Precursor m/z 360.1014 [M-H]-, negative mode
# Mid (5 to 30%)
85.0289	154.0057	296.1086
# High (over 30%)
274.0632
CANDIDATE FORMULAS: C11H20N7O3PS (+0.2 ppm), C12H19F4N3O3S (+1.0 ppm), C19H20ClNO4 (+1.6 ppm), C9H17F6N3O5 (+4.0 ppm), C12H22F2NO7P (-4.2 ppm); 48 CHNOPSFCl formulas within 5 ppm
FORMULA: C19H20ClNO4
NAME: bezafibrate
SMILES: CC(C)(Oc1ccc(CCNC(=O)c2ccc(Cl)cc2)cc1)C(=O)O
INSTRUMENT: Orbitrap ID-X
COLLISION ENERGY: NCE 30%
